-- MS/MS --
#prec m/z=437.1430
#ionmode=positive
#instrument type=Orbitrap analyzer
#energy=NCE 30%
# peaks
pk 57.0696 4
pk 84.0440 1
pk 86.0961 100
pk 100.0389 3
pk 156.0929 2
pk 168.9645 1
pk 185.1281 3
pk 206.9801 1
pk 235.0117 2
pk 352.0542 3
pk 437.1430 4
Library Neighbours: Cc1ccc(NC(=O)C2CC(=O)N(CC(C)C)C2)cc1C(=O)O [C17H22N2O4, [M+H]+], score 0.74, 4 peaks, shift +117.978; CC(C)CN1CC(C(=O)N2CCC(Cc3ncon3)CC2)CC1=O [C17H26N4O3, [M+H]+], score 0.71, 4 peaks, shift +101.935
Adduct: [M+H]+
Neutral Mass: 436.1362
Formula: C21H29BrN2O3
Fragments: 352.0542 C16H19BrNO3+, 100.0389 C4H6NO2+, 86.0961 C5H12N+, 57.0696 C4H9+
Smiles: CC(C)CN1CC(C(=O)NCC2(c3ccc(Br)cc3)CCOCC2)CC1=O
